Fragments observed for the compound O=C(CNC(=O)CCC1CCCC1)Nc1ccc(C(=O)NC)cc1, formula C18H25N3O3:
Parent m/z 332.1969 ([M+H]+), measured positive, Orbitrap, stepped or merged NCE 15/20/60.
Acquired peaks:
301.1548 (5), 208.1082 (40), 182.1177 (17), 154.1227 (16), 151.0865 (100), 125.0960 (4), 120.0440 (56), 107.0853 (12), 97.1007 (4), 94.0647 (13), 92.0491 (3), 81.0695 (4), 79.0539 (23), 58.0284 (5), 55.0540 (12)
